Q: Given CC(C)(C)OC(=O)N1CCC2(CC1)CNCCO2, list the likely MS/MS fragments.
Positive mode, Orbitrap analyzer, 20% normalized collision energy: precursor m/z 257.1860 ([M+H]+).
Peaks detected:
mz 57.070 intens 9.2 [C4H9+] / mz 96.081 intens 33.9 [C6H10N+] / mz 140.107 intens 11.5 [C8H14NO+] / mz 157.133 intens 70.2 [C8H17N2O+] / mz 201.123 intens 100.0 [C9H17N2O3+] / mz 257.186 intens 6.3 [C13H25N2O3+]
